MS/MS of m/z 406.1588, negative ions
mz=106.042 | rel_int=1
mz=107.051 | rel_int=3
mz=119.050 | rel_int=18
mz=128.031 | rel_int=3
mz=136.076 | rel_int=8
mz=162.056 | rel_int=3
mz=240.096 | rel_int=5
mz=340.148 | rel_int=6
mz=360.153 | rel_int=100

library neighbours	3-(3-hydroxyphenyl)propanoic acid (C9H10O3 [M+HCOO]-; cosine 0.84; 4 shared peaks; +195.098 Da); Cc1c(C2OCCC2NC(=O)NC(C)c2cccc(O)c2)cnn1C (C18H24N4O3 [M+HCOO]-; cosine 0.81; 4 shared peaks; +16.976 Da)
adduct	[M+HCOO]-
neutral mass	361.1602
formula	C19H21F2N3O2
precursor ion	C20H22F2N3O4-
fragments	360.153 C19H20F2N3O2-; 136.076 C8H10NO-; 119.050 C8H7O-
neutral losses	CH2O2 (formic acid from the adduct) to 360.153
smiles	O=C(NCCc1cccc(O)c1)NC1CCN(c2c(F)cccc2F)C1
name	3-[1-(2,6-difluorophenyl)pyrrolidin-3-yl]-1-[2-(3-hydroxyphenyl)ethyl]urea
instrument	Bruker timsTOF Pro 2
collision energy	stepped 20/40/60 eV
ccs	195.9
